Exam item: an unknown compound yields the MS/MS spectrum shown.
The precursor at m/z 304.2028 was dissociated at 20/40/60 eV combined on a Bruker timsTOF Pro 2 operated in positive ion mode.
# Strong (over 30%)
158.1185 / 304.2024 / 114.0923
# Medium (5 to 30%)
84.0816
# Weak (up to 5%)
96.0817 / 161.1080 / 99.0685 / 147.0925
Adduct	[M+H]+
Formula	C17H25N3O2
Smiles	Cc1cc2ncn(CC(O)CN3CCOC(C)C3)c2cc1C
Name	1-(5,6-dimethyl-1H-1,3-benzodiazol-1-yl)-3-(2-methylmorpholin-4-yl)propan-2-ol
